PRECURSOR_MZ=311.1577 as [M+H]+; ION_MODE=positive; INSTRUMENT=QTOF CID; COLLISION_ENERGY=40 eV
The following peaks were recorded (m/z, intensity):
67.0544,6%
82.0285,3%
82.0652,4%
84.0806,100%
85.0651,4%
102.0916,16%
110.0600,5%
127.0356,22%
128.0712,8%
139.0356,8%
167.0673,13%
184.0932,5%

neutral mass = 310.1493
precursor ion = C16H21F2N2O2+
fragments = 167.0673 C10H9F2+; 128.0712 C6H10NO2+; 127.0356 C7H5F2+; 102.0916 C5H12NO+; 84.0806 C5H10N+
diagnostic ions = 84.0806 = tetrahydropyridinium (piperidine type)
formula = C16H20F2N2O2
rdbe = 7
smiles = O=C(NCC1(c2ccc(F)cc2F)CC1)N1CCCC(O)C1
